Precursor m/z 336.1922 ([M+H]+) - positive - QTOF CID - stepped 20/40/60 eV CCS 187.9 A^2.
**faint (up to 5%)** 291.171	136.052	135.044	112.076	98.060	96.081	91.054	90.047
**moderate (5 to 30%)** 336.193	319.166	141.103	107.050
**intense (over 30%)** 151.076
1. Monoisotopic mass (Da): 335.1845
2. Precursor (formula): C17H26N3O4+
3. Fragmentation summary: 319.166 C17H23N2O4+; 291.171 C16H23N2O3+; 151.076 C9H11O2+; 141.103 C7H13N2O+; 135.044 C8H7O2+; 107.050 C7H7O+; 98.060 C5H8NO+; 96.081 C6H10N+
4. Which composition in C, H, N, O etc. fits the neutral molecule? C17H25N3O4
5. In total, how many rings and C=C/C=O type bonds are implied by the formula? 7
6. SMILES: COc1ccc(CNC(=O)CN2CCC(C(N)=O)CC2)cc1OC
